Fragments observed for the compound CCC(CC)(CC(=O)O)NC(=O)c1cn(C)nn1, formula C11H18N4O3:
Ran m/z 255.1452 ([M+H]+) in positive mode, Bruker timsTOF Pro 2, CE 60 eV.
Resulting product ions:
Tall [> 30 %]: [82.030, 110.034]
Medium [5–30 %]: [68.014, 69.072, 77.038, 82.066, 96.047, 107.074]
Short [≤ 5 %]: [80.051, 81.069, 93.059, 94.060, 96.069, 101.020, 109.076, 111.089]
Ion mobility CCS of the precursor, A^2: 155.3
